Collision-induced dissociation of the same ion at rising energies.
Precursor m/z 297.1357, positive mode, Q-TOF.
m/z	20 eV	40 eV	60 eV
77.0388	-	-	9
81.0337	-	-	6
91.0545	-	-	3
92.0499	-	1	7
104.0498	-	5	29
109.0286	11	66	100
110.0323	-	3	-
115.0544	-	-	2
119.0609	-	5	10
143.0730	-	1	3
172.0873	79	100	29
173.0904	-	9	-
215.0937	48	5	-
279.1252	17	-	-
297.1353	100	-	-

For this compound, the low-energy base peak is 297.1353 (C16H17N4O2+) and the high-energy base peak is 109.0286 (C6H5O2+).
adduct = [M+H]+
fragments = 279.1252 C16H15N4O+, 215.0937 C11H11N4O+, 172.0873 C10H10N3+, 109.0286 C6H5O2+, 104.0498 C7H6N+
formula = C16H16N4O2
smiles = Cc1ccoc1C(=O)NCCc1nc(-c2ccccc2)n[nH]1
